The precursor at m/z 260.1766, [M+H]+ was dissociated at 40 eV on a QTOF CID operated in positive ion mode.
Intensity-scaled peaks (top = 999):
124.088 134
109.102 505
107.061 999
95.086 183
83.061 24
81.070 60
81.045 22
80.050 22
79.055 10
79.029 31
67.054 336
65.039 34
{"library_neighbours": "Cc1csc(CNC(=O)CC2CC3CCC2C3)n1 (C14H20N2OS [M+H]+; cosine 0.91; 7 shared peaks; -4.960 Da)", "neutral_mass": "259.1685", "formula": "C15H21N3O", "precursor_ion": "C15H22N3O+", "smiles": "CC(NC(=O)CC1CC2CCC1C2)c1cnccn1"}
